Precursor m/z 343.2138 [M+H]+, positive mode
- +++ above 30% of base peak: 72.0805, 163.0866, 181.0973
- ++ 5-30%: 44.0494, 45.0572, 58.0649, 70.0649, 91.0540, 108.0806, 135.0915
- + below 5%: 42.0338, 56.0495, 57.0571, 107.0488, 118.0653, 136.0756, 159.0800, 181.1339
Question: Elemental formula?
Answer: C19H26N4O2
Question: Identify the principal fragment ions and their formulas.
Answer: 163.0866 C9H11N2O+, 72.0805 C4H10N+, 44.0494 C2H6N+
Question: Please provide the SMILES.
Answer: CN(C)CCOc1ccc(NC(=O)c2n[nH]c3c2CCCCC3)cc1
Question: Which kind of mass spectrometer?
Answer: Orbitrap ID-X
Question: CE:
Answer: 60% (normalized)
